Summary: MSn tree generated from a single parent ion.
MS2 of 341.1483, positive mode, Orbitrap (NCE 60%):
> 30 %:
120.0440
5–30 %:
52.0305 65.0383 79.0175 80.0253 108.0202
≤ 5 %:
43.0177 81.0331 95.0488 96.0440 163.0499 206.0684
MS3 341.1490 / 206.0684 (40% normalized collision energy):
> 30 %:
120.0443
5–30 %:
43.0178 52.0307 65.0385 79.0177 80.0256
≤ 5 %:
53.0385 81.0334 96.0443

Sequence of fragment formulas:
C19H21N2O4+, minus C9H11O gives C10H10N2O3+
ADDUCT: [M+H]+
FORMULA: C19H20N2O4
SMILES: CCCc1ccc(OCc2ccc(C(=O)Nc3cc(C)on3)o2)cc1
